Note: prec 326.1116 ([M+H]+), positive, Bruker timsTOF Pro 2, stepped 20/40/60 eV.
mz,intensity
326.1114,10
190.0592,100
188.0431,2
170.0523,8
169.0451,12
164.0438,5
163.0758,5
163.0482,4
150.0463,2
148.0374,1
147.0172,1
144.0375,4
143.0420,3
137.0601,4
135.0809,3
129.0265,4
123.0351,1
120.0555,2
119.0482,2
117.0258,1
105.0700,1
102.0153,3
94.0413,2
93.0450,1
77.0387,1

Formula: C15H14F3N3O2
Fragments: 190.0592 C7H7F3N3+, 170.0523 C7H6F2N3+, 164.0438 C5H5F3N3+
Smiles: COc1ccc2c(c1)OCCN(c1nccc(C(F)(F)F)n1)C2
Name: 8-methoxy-4-[4-(trifluoromethyl)pyrimidin-2-yl]-2,3,4,5-tetrahydro-1,4-benzoxazepine
